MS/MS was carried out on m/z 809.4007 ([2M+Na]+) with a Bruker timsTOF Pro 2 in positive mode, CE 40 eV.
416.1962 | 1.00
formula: C23H27N3O3
smiles: Cc1c(NC(=O)C(C)N2CCc3ccccc32)cccc1C(=O)N1CCOCC1
